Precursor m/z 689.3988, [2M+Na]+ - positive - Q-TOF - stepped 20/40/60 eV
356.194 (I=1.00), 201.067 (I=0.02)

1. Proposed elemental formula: C18H27N3O3
2. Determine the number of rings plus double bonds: 7
3. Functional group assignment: urea; pyridine; piperidine
4. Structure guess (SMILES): CCOc1ncc(C)cc1NC(=O)N1CCCC2(CCOCC2)C1
5. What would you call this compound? N-(2-ethoxy-5-methylpyridin-3-yl)-9-oxa-2-azaspiro[5.5]undecane-2-carboxamide
